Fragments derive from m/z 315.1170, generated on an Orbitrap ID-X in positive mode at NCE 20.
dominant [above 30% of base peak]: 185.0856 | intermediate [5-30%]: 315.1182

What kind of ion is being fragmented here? [M+H]+. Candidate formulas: C10H18N8S2 (+0.4 ppm), C9H20ClFN6OS (+1.7 ppm), C8H20FN6O2PS (+2.3 ppm), C11H17F3N2O5 (+2.4 ppm), C22H15FO (-3.1 ppm); 25 CHNOPSFCl formulas within 5 ppm. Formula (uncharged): C10H18N8S2. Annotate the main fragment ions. 185.0856 C7H13N4S+. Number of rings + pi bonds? 6. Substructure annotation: thioether. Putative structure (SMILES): Cc1nnc(SCCCCSc2nnc(C)n2N)n1N.
